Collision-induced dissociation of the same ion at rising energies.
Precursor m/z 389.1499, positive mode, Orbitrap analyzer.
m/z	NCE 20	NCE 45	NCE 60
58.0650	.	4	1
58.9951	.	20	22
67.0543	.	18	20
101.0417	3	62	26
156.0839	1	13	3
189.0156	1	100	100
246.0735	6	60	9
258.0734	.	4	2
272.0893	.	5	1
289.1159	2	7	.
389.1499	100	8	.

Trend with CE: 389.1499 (C18H24F3N2O2S+) dominant early, 189.0156 (C8H4F3O2+) dominant late.
So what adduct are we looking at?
[M+H]+
Assign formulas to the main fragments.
246.0735 C11H11F3NO2+; 189.0156 C8H4F3O2+; 156.0839 C8H14NS+; 101.0417 C5H9S+; 67.0543 C5H7+; 58.9951 C2H3S+
Which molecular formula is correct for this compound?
C18H23F3N2O2S
Annotated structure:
O=C(c1ccc(OC(F)(F)F)cc1)N1CCCN(C2CCSCC2)CC1
